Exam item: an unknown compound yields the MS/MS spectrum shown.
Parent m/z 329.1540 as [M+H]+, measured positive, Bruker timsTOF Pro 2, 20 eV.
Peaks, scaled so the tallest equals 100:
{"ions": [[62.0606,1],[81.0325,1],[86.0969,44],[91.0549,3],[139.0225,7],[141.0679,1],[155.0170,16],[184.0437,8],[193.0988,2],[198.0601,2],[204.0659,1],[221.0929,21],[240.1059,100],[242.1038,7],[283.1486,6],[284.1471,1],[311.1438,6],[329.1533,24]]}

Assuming [M+H]+, what neutral mass results? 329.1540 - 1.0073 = 328.1467 Da.
Mass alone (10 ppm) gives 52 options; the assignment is C15H24N2O4S, error +3.2 ppm, RDBE 5.
Main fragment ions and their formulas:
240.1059 C12H18NO2S+, loss of C3H7NO2
184.0437 C8H10NO2S+, loss of C7H15NO2
155.0170 C7H7O2S+, loss of C8H18N2O2
139.0225 C7H7OS+, loss of C8H18N2O3
86.0969 C5H12N+, loss of C10H13NO4S; leucine/isoleucine immonium
Cleavage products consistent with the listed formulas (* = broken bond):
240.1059 *C(CC(C)C)NS(=O)(=O)c1ccc(C)cc1
184.0437 *C(*)NS(=O)(=O)c1ccc(C)cc1
155.0170 *S(=O)(=O)c1ccc(C)cc1
86.0969 *NC(*)CC(C)C
The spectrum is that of N-(2-hydroxyethyl)-4-methyl-2-(4-methylbenzenesulfonamido)pentanamide, C15H24N2O4S, SMILES Cc1ccc(S(=O)(=O)NC(CC(C)C)C(=O)NCCO)cc1.
